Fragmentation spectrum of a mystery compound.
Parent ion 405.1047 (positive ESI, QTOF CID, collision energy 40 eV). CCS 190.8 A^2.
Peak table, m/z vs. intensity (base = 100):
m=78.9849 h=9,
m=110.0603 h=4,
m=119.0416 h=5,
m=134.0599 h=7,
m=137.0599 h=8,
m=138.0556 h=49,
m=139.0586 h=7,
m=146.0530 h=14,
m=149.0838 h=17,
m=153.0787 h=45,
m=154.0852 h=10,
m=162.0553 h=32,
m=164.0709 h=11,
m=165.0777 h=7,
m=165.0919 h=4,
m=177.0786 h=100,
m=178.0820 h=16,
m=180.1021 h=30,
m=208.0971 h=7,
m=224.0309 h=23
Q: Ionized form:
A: [M+H]+
Q: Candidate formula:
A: C15H18F2N4O5S
Q: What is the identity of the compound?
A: 2-[4-(difluoromethyl)-5-methanesulfonyl-2H-1,2,3-triazol-2-yl]-N-(3,4-dimethoxyphenyl)propanamide
Q: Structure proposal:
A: COc1ccc(NC(=O)C(C)n2nc(C(F)F)c(S(C)(=O)=O)n2)cc1OC
